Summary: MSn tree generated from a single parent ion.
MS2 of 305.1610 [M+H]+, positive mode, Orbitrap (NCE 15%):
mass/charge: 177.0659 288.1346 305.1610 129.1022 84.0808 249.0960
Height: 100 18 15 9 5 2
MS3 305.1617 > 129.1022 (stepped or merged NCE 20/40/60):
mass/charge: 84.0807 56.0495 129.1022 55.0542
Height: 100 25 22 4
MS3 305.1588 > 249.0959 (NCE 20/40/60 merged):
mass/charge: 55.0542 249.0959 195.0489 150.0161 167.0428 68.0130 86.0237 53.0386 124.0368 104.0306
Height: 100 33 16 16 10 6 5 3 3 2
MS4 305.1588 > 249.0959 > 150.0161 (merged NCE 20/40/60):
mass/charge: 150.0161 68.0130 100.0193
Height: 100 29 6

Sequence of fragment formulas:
C15H21N4O3+ -(C9H8N2O2)-> C6H13N2O+
FORMULA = C15H20N4O3
SMILES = NC(=O)C1CCCCN1C(=O)Cn1cnc2c(c1=O)CCC2
